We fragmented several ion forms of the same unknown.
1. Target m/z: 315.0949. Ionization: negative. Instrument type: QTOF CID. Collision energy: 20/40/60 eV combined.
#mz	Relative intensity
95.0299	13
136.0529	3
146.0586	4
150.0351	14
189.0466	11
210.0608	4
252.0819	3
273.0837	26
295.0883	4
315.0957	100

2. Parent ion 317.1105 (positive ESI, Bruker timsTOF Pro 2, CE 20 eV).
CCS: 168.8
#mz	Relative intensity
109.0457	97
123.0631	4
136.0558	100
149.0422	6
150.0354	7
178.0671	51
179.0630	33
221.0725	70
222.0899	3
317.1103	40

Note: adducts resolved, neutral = 316.1022 from 315.0949 as [M-H]-; 316.1032 from 317.1105 as [M+H]+.
What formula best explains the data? C17H14F2N2O2
Determine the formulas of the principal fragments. from the [M+H]+ precursor, 221.0725 C11H10FN2O2+, 150.0354 C8H5FNO+, 136.0558 C8H7FN+
Library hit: 6-(4-fluorophenyl)-3-[(2-fluorophenyl)methyl]-1,3-diazinane-2,4-dione
SMILES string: C1C(=O)N(Cc2ccccc2F)C(=O)NC1c1ccc(F)cc1
